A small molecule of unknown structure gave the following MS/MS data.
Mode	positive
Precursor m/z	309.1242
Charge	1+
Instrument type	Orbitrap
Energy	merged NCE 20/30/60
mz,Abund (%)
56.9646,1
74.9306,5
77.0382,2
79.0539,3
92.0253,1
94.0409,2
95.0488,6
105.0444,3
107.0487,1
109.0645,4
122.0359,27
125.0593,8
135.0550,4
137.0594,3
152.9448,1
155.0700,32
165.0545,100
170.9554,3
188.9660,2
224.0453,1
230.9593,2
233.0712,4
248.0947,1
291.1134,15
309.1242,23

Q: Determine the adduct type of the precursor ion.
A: [M+H]+
Q: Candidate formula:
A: C18H16N2O3
Q: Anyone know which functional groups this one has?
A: amide, methoxy, benzene ring, pyridine
Q: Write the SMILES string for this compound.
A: COc1cc(OC)cc(C(=O)Nc2cccc3cccnc23)c1
